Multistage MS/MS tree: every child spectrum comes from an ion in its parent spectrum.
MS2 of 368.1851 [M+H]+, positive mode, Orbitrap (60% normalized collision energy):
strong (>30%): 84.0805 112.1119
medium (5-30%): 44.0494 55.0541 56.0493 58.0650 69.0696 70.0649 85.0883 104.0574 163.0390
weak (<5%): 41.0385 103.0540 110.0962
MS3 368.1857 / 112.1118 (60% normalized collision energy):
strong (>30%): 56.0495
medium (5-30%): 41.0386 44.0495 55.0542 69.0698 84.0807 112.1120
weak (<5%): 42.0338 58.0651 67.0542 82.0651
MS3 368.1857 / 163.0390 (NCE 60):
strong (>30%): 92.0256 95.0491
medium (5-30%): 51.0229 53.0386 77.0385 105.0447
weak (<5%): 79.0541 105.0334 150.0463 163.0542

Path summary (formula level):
C22H26NO4+, minus C15H12O4 gives C7H14N+
C22H26NO4+, minus C13H19NO gives C9H7O3+
Composition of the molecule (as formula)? C22H25NO4
Any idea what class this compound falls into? Benzophenones
Name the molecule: Pitofenone
Identify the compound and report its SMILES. COC(=O)c1ccccc1C(=O)c1ccc(OCCN2CCCCC2)cc1
